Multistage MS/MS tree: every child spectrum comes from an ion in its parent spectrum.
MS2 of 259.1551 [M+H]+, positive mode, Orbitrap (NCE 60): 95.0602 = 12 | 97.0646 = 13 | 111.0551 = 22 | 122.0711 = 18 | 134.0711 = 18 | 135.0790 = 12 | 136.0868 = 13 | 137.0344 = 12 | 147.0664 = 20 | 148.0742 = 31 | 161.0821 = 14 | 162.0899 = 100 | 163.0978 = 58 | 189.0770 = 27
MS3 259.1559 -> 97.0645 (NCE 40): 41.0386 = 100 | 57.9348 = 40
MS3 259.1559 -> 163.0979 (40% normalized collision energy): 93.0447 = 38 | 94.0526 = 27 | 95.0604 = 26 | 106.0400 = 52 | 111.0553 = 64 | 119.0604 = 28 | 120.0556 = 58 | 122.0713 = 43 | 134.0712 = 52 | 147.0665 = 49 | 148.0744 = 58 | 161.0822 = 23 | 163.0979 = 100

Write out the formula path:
C14H19N4O+ -(C8H10N4)-> C6H9O+
C14H19N4O+ -(C6H8O)-> C8H11N4+
1. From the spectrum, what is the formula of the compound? C14H18N4O
2. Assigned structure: Cc1nn(C)c2ncc(NC(=O)C3CC3(C)C)cc12
